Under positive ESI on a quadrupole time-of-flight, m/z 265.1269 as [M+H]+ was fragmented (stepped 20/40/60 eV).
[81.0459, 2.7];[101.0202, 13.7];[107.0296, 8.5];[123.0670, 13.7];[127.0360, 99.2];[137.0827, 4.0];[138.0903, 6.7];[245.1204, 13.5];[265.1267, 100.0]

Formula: C13H14F2N4
Neutral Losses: FH (hydrogen fluoride) to 245.1204
Smiles: Cn1c(NCc2ccc(F)c(F)c2)nnc1C1CC1
